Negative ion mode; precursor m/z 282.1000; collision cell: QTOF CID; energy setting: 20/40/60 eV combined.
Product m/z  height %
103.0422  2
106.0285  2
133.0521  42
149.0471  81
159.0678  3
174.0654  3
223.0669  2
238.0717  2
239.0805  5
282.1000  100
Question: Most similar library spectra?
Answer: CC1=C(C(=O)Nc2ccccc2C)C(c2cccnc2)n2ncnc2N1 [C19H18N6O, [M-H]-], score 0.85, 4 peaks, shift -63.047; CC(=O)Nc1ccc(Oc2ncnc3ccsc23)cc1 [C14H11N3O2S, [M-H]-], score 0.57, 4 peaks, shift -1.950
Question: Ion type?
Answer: [M-H]-
Question: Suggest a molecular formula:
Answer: C14H13N5O2
Question: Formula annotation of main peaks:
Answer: 149.0471 C6H5N4O-; 133.0521 C6H5N4-
Question: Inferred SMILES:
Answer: CC(=O)Nc1ccc(Oc2cc(C)nc3ncnn23)cc1
Question: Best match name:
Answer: N-[4-({5-methyl-[1,2,4]triazolo[1,5-a]pyrimidin-7-yl}oxy)phenyl]acetamide
